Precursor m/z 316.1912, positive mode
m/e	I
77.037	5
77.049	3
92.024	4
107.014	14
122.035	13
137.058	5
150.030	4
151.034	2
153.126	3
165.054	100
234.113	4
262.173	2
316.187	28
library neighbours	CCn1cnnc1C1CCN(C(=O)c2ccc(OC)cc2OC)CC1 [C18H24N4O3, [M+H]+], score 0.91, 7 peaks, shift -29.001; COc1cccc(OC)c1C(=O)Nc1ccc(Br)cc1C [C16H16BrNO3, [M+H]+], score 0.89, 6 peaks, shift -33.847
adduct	[M+H-H2O]+
candidate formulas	C19H27NO4 (+1.4 ppm), C12H24FN7O3 (+6.1 ppm), C10H26F3N7S (+6.7 ppm), C19H28ClN3 (-8.1 ppm); 21 CHNOPSFCl formulas within 10 ppm
formula	C19H27NO4
fragments	165.054 C9H9O3+; 122.035 C7H6O2+; 77.037 C6H5+
smiles	COc1cccc(OC)c1C(=O)N1CCCC1C1CCCCC1O
name	2-[1-(2,6-dimethoxybenzoyl)pyrrolidin-2-yl]cyclohexan-1-ol
instrument	Bruker timsTOF Pro 2
collision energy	stepped 20/40/60 eV
ccs	170.3
